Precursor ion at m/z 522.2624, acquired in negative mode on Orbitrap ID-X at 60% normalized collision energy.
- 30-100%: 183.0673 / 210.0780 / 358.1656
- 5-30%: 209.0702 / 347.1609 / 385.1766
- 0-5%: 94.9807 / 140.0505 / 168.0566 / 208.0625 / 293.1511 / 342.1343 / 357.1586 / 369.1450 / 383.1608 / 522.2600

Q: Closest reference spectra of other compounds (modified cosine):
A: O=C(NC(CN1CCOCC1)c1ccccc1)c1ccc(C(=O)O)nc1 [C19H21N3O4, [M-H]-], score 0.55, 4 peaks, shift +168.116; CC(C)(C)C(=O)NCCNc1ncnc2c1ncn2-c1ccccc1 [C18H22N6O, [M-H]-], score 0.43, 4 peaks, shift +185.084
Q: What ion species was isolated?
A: [M-H]-
Q: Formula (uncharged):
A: C30H33N7O2
Q: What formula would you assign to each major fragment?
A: 385.1766 C22H21N6O-, 347.1609 C19H19N6O-, 210.0780 C11H8N5-, 209.0702 C11H7N5-, 183.0673 C10H7N4-
Q: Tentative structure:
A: N1(C(=O)C=C)CCCC(n2nc(-c3cccc(C(=O)Nc4ccc(C(C)C)c(C)c4)c3)c3c(N)ncnc32)C1
Q: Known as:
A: Discontinued See A191400
